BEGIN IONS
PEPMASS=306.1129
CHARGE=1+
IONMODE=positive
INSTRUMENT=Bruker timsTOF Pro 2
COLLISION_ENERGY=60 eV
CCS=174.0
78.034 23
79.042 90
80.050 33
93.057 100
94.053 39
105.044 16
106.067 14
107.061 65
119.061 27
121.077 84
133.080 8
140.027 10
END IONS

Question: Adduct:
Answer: [M+H]+
Question: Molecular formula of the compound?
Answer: C14H16ClN5O
Question: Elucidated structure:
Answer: CC1CN(c2cn[nH]c(=O)c2Cl)CCN1c1ccncc1
